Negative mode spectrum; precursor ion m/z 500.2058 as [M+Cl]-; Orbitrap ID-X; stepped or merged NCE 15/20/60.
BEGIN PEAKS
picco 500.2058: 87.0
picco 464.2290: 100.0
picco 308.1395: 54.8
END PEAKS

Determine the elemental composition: C25H31N5O4. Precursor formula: C25H31ClN5O4-. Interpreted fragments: 464.2290 C25H30N5O4-; 308.1395 C18H18N3O2-. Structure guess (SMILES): O=C(NCCN1CCOCC1)Nc1ccc(C(=O)C=Cc2cccc(N3CCOCC3)n2)cc1.
